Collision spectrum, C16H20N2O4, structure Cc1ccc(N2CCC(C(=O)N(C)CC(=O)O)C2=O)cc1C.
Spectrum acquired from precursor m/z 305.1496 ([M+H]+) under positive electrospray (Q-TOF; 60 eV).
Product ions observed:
79.0545 [31]
105.0702 [100] "C8H9+"
130.0652 [52] "C9H8N+"
131.0726 [54] "C9H9N+"
132.0809 [53] "C9H10N+"
144.0808 [70] "C10H10N+"
145.0874 [44]
146.0605 [49] "C9H8NO+"
Ion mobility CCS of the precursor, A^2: 172.8
